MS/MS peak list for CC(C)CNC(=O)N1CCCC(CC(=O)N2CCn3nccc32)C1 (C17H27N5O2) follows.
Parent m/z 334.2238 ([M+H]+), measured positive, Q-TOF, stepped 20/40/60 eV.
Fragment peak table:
(334.2249,39) [C17H28N5O2+];
(261.1354,65) [C13H17N4O2+];
(235.1563,50) [C12H19N4O+];
(126.0919,60) [C7H12NO+];
(124.0761,7) [C7H10NO+];
(110.0717,100) [C5H8N3+];
(108.0561,8) [C5H6N3+];
(81.0701,7) [C6H9+]
